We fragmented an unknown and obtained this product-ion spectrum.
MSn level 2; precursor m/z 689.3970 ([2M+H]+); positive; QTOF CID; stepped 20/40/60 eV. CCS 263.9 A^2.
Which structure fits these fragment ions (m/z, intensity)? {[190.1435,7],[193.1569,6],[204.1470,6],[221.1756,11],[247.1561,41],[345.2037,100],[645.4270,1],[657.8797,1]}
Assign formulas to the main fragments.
345.2037 C17H25N6O2+, 247.1561 C13H19N4O+, 221.1756 C12H21N4+
What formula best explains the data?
C17H24N6O2
Structure, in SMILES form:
CC(C)c1n[nH]c(C2CN(C(=O)c3c[nH]c(=O)n3C)CC2C2CC2)n1
